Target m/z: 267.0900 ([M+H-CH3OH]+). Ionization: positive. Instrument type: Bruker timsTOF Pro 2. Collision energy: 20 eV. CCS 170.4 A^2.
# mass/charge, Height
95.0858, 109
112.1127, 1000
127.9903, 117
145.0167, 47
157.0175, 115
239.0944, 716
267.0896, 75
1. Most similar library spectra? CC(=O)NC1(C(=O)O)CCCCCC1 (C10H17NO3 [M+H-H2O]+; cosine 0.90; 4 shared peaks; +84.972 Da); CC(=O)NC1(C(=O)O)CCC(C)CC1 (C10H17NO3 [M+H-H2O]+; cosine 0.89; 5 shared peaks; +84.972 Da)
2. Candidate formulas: C14H19ClN2O3 (+1.7 ppm), C20H14N2O (-5.6 ppm), C7H13F3N8O2 (-8.1 ppm), C8H17F2N6O2P (-9.8 ppm); 39 CHNOPSFCl formulas within 10 ppm
3. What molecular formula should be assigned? C14H19ClN2O3
4. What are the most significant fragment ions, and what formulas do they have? 239.0944 C12H16ClN2O+; 157.0175 C6H6ClN2O+; 145.0167 C5H6ClN2O+; 127.9903 C5H3ClNO+; 112.1127 C7H14N+; 95.0858 C7H11+
5. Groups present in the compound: ester, amide, methoxy, aryl chloride
6. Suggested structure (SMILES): COC(=O)C1(CNC(=O)c2cc(Cl)c[nH]2)CCCCC1
